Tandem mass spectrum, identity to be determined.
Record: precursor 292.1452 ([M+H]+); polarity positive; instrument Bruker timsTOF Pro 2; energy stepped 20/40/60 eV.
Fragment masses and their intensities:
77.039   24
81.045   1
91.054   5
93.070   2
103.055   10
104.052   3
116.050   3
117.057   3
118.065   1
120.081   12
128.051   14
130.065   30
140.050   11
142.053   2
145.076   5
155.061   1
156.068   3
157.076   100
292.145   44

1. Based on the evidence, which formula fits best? C18H17N3O
2. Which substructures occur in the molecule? amide; benzene ring; pyrazole
3. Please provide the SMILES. Cc1ccccc1NC(=O)Cn1cc(-c2ccccc2)cn1
